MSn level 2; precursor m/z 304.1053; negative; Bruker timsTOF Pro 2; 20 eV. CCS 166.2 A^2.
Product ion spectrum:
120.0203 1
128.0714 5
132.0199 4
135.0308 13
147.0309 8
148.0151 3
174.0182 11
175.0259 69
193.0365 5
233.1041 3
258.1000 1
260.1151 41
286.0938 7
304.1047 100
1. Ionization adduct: [M-H]-
2. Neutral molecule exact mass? 305.1124
3. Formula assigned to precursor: C13H14N5O4-
4. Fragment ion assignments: 260.1151 C12H14N5O2-, 175.0259 C7H3N4O2-, 135.0308 C5H3N4O-
5. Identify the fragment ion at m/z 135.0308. C5H3N4O-
6. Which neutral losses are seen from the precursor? CO2 (carbon dioxide) to 260.1151
7. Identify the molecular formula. C13H15N5O4
8. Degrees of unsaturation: 9
9. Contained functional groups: carboxylic acid, amide, pyrrolidine, pyrazole, pyrimidine
10. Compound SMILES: CC1CCC(C(=O)O)N1C(=O)Cn1[nH]cc2c(=O)ncnc1-2
11. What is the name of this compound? rac-(2R,5R)-5-methyl-1-(2-{4-oxo-1H,2H,4H-pyrazolo[3,4-d]pyrimidin-1-yl}acetyl)pyrrolidine-2-carboxylic acid
